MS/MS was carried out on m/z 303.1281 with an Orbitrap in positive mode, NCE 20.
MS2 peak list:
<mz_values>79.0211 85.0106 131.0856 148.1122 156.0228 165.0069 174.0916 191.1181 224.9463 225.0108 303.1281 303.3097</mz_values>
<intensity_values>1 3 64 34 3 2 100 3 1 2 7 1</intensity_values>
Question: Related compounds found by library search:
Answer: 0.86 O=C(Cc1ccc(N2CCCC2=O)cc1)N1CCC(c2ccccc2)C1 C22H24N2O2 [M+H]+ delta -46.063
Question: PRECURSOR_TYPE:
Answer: [M+H]+
Question: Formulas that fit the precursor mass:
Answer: C10H21F2N2O4P (+0.4 ppm), C12H25ClFO3P (-1.9 ppm), C15H18N4OS (+2.3 ppm), C14H20ClFN2O2 (+3.6 ppm); 19 CHNOPSFCl formulas within 5 ppm
Question: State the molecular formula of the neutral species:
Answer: C15H18N4OS
Question: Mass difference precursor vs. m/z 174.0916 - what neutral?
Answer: C4H7N3S
Question: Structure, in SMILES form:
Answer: CC(NC(=O)N1Cc2ccccc2CC1C)c1csnn1
